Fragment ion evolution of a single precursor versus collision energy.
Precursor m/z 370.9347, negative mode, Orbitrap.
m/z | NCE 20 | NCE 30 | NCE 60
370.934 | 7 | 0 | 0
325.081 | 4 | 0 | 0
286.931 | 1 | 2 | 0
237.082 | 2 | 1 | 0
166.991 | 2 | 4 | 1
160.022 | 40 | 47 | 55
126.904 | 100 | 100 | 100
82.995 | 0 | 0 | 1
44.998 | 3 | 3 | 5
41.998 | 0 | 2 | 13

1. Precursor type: [M-H]-
2. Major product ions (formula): 126.904 I-; 41.998 CNO-
3. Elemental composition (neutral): C12H9IN2O2S
4. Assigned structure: c1(I)ccccc1C(=O)NNC(=O)c1cccs1
